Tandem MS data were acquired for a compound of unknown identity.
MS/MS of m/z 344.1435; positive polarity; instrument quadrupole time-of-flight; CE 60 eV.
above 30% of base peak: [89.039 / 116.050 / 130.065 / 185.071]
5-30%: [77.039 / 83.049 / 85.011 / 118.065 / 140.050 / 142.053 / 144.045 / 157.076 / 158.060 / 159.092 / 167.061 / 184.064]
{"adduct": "[M+H]+", "formula": "C18H21N3O2S", "smiles": "Cc1cc(C(=O)N2CCSC3COCCC32)nn1-c1ccccc1"}
